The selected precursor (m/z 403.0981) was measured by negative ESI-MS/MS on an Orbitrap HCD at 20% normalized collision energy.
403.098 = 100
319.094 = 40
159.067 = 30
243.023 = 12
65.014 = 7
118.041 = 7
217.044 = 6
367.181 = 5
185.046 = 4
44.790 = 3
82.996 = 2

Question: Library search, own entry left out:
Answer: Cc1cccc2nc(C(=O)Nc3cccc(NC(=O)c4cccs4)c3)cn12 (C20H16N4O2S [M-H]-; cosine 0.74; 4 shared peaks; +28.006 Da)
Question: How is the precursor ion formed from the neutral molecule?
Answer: [M-H]-
Question: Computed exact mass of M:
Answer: 404.1055
Question: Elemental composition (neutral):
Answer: C20H16N6O2S
Question: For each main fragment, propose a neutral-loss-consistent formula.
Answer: 319.094 C16H11N6O2-, 243.023 C12H7N2O2S-, 217.044 C11H9N2OS-, 185.046 C9H5N4O-, 65.014 C3HN2-
Question: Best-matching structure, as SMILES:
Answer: n1(-c2ccccn2)ncc(C(=O)Nc2cccc(NC(=O)c3cccs3)c2)c1N
